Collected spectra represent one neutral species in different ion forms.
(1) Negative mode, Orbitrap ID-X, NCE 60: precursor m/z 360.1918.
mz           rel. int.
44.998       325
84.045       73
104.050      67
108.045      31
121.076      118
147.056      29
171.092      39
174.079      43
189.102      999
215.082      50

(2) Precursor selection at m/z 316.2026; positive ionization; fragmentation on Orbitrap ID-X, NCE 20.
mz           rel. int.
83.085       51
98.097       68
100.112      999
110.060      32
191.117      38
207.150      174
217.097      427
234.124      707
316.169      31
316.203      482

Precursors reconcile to 315.1936 from 360.1918 as [M+HCOO]-; 315.1953 from 316.2026 as [M+H]+.
Top-ranked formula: C18H25N3O2
Exercise: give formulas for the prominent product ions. from the [M+H]+ precursor, 234.124 C12H16N3O2+, 217.097 C12H13N2O2+, 100.112 C6H14N+, 98.097 C6H12N+, 83.085 C6H11+
Give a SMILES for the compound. Cc1ccc(NC(=O)NC2CCCCC2)cc1NC(=O)C1CC1
